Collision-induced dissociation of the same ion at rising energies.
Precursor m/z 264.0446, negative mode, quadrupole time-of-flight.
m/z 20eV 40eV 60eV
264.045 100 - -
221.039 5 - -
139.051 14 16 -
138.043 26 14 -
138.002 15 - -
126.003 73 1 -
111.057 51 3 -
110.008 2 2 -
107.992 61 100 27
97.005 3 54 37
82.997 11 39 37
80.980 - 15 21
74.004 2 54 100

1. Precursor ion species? [M-H]-
2. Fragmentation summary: 97.005 C3HN2O2-, 82.997 C4H3S-, 80.980 C4HS-
3. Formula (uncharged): C11H11N3O3S
4. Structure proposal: n1(CC(=O)NCC=C)nc(-c2cccs2)oc1=O
